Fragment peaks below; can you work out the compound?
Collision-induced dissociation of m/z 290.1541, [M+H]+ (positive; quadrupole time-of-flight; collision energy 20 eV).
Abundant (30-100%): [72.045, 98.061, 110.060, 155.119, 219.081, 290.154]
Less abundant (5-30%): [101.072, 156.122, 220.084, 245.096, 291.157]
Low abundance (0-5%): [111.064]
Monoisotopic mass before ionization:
289.1460
What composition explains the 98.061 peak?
C5H8NO+
What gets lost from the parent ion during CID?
C4H9N (pyrrolidine) to 219.081
Based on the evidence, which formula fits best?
C12H23N3O3S
Which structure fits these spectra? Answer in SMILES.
CN(C)C(=O)N1CCC(S(=O)(=O)N2CCCC2)CC1
Proposed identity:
N,N-dimethyl-4-(pyrrolidine-1-sulfonyl)piperidine-1-carboxamide
